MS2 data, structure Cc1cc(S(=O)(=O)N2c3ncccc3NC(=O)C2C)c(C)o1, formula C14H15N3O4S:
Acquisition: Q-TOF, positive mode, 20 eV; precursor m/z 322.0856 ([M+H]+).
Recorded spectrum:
95.050 7
120.056 3
148.051 99
162.067 13
163.075 100
176.083 2
258.125 70
294.091 4
322.086 88
